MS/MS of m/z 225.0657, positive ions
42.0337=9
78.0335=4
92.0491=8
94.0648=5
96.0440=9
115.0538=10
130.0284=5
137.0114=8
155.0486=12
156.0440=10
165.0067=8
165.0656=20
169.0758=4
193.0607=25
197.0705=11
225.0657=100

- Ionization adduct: [M+H-H2O]+
- Neutral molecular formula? C13H10N2O3
- Which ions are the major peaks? 197.0705 C12H9N2O+, 169.0758 C11H9N2+
- Report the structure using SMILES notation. c1ccc2occ(-c3nn(C)cc3C(=O)O)c2c1
- Known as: 3-(1-benzofuran-3-yl)-1-methyl-1H-pyrazole-4-carboxylic acid
- MS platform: Orbitrap ID-X
- CE: merged NCE 20/45/60
